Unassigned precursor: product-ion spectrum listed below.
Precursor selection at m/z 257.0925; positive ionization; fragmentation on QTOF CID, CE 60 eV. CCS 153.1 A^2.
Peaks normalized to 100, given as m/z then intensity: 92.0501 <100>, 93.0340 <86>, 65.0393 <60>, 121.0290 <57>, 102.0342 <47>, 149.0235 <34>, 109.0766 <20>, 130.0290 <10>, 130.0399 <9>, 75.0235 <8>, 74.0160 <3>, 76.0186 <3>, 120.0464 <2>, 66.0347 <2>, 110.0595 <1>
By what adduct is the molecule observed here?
[M+H]+
What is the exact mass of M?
256.0848
What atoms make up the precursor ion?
C14H13N2O3+
What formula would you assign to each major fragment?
149.0235 C8H5O3+, 121.0290 C7H5O2+, 102.0342 C7H4N+, 93.0340 C6H5O+, 92.0501 C6H6N+
Formula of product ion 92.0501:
C6H6N+
Interpret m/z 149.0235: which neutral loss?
C6H8N2
Molecular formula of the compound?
C14H12N2O3
Rings/DBs:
10
Q: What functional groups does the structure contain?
carboxylic acid, amide, benzene ring, pyridine
Canonical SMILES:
Cc1cccc(NC(=O)c2ccccc2C(=O)O)n1
